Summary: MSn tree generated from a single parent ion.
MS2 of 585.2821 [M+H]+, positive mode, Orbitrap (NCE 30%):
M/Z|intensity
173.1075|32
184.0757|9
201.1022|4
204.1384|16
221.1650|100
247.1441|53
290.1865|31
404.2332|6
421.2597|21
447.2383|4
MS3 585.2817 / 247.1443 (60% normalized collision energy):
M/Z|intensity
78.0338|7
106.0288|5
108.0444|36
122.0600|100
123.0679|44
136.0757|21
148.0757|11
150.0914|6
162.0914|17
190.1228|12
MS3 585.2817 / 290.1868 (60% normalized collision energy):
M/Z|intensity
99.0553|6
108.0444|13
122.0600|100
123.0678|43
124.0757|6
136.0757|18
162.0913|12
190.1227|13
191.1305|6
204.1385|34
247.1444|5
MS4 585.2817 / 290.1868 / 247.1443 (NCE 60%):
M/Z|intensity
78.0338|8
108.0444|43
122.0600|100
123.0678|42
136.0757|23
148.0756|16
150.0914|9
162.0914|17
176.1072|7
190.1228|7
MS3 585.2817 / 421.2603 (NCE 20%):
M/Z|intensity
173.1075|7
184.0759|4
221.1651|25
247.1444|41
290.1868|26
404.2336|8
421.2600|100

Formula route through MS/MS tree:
C32H37N6O5+, minus C18H18N4O3 gives C14H19N2O2+
C32H37N6O5+, minus C16H13N3O3 gives C16H24N3O2+, minus C2H5N gives C14H19N2O2+
C32H37N6O5+, minus C7H4N2O3 gives C25H33N4O2+
Which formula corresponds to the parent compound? C32H36N6O5
Annotated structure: COc1ccc(C2(CNC(=O)C(C)(Cc3c[nH]c4ccccc34)NC(=O)Nc3ccc([N+](=O)[O-])cc3)CCCCC2)nc1
